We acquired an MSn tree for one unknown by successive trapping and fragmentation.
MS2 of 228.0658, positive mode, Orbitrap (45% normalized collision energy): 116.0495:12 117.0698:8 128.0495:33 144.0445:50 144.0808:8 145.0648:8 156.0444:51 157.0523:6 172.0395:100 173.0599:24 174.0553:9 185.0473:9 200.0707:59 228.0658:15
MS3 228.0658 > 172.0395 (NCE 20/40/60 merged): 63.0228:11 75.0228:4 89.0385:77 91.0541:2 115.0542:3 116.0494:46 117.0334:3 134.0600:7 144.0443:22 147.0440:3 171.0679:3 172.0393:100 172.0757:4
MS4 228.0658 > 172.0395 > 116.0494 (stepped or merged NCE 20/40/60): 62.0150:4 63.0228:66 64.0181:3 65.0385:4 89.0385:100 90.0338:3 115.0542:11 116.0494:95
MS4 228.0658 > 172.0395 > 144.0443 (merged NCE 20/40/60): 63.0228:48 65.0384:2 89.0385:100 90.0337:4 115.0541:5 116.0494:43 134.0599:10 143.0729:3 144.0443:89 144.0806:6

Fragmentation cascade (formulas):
C13H10NO3+ -(C3H4O)-> C10H6NO2+ -(C2O2)-> C8H6N+
C13H10NO3+ -(C3H4O)-> C10H6NO2+ -(CO)-> C9H6NO+
1. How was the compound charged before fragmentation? [M+H-H2O]+
2. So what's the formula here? C13H11NO4
3. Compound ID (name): 4-(2,3-dihydro-1,4-benzodioxin-6-yl)-1H-pyrrole-3-carboxylic acid
4. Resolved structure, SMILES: O=C(O)c1c[nH]cc1-c1ccc2c(c1)OCCO2
